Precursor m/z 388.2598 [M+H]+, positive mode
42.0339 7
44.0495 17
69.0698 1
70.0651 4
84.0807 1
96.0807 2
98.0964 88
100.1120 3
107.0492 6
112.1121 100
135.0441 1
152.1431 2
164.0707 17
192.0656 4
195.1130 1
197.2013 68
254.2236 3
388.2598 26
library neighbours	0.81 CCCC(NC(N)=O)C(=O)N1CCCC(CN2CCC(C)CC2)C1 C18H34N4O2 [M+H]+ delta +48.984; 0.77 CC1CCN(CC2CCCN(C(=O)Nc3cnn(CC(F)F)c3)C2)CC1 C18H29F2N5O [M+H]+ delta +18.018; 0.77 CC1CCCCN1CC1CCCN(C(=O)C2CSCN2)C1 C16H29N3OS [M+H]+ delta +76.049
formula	C22H33N3O3
smiles	CC1CCN(CC2CCCN(C(=O)CNC(=O)COc3ccccc3)C2)CC1
instrument	Orbitrap ID-X
collision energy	NCE 45
